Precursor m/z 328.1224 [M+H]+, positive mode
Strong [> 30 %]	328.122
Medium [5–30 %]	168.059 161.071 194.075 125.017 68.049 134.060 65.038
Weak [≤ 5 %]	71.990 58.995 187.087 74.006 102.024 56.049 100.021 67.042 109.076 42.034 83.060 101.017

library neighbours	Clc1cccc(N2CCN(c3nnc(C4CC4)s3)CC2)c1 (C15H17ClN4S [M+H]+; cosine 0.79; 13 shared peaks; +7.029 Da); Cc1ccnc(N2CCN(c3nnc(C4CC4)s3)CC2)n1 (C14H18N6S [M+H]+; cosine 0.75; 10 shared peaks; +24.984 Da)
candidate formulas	C16H17N5OS (-0.8 ppm), C16H23ClNO2P (-1.1 ppm), C10H20Cl2FN7 (+3.0 ppm), C7H17F4N5O5 (-4.5 ppm), C9H19F5N3O2P (+4.9 ppm); 24 CHNOPSFCl formulas within 5 ppm
formula	C16H17N5OS
precursor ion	C16H18N5OS+
fragments	194.075 C9H12N3S+; 168.059 C7H10N3S+; 161.071 C9H9N2O+; 125.017 C5H5N2S+; 68.049 C4H6N+
groups	benzene ring; piperazine
smiles	c1ccc2oc(N3CCN(c4nnc(C5CC5)s4)CC3)nc2c1
instrument	Orbitrap ID-X, MSn scans merged into one pseudo-MS2
collision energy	NCE 20/40/45/60 merged
